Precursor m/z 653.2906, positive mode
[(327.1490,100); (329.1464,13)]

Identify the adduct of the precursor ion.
[2M+H]+
What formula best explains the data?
C14H22N4O3S
Instrument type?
Bruker timsTOF Pro 2
Which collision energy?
20 eV
CCS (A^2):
232.9
